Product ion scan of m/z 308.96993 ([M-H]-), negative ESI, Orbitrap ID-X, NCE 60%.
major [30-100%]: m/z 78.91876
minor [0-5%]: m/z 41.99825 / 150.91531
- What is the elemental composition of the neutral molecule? C12H11BrN2OS
- Major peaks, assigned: 78.91876 Br-, 41.99825 CNO-
- SMILES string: O=C(NCCc1cccs1)c1cncc(Br)c1
